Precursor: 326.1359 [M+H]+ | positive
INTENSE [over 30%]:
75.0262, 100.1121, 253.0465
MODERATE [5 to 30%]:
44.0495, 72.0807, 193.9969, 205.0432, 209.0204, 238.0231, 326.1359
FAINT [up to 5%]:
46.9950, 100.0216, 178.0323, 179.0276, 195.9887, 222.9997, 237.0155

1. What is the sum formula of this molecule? C15H23N3OS2
2. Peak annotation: 253.0465 C11H13N2OS2+, 238.0231 C10H10N2OS2+, 209.0204 C9H9N2S2+, 205.0432 C10H9N2OS+, 193.9969 C8H6N2S2+, 100.1121 C6H14N+, 72.0807 C4H10N+, 44.0495 C2H6N+
3. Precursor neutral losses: C4H11N (diethylamine) to 253.0465
4. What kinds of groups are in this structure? tertiary amine, thioether, thiophene, pyrimidine
5. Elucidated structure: CCN(CC)CCOc1nc(SC)nc2sc(C)c(C)c12
6. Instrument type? Orbitrap ID-X
7. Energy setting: merged NCE 20/30/60
